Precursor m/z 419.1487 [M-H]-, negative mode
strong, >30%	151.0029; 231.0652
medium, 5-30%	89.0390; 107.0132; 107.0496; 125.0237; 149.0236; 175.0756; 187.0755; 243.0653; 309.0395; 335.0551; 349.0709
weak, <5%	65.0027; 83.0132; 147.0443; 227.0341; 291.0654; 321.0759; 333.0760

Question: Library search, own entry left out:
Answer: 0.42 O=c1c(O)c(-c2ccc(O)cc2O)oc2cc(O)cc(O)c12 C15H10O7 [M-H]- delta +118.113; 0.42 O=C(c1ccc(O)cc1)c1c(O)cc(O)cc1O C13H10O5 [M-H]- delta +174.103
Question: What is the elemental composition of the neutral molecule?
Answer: C25H24O6
Question: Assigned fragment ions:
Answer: 335.0551 C19H11O6-, 231.0652 C13H11O4-, 187.0755 C12H11O2-, 175.0756 C11H11O2-, 151.0029 C7H3O4-
Question: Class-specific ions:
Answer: 151.0029 = flavonoid A-ring RDA ion (1,3A-)
Question: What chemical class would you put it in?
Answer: Phenylpropanoids and polyketides / Flavonoids
Question: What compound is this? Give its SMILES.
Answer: CC(C)=CCc1c(-c2ccc(O)c3c2OC(C)(C)C=C3)oc2cc(O)cc(O)c2c1=O
Question: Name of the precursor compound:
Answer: Kuwanon A
Question: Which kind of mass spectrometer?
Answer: Orbitrap ID-X
Question: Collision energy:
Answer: 60% (normalized)
